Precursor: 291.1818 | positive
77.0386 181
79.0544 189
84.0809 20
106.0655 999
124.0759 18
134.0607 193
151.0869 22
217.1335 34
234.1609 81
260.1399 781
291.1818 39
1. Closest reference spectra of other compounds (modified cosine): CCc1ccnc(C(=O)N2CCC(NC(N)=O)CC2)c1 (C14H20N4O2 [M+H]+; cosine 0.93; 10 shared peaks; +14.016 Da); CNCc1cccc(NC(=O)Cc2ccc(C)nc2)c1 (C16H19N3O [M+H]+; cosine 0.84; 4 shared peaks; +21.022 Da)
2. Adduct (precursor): [M+H]+
3. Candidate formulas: C15H22N4O2 (+0.9 ppm), C15H30OS2 (+2.5 ppm), C10H22F4N4O (+5.3 ppm), C14H26O6 (+5.5 ppm); 11 CHNOPSFCl formulas within 10 ppm
4. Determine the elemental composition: C15H22N4O2
5. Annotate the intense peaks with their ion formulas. 260.1399 C14H18N3O2+, 234.1609 C13H20N3O+, 134.0607 C8H8NO+, 106.0655 C7H8N+, 77.0386 C6H5+
6. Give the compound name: 1-[1-(3,5-dimethylpyridine-2-carbonyl)piperidin-4-yl]-3-methylurea
7. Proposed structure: CNC(=O)NC1CCN(C(=O)c2ncc(C)cc2C)CC1
8. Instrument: Bruker timsTOF Pro 2
9. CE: stepped 20/40/60 eV
10. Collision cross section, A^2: 166.1
